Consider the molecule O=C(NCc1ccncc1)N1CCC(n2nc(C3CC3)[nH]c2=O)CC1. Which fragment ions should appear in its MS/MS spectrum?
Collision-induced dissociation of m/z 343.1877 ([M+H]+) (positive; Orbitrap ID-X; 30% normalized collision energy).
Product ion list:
235.1192: 100, 126.0662: 19, 209.1400: 6, 109.0760: 5, 135.0553: 5, 164.0820: 5, 207.0880: 4, 192.1133: 4
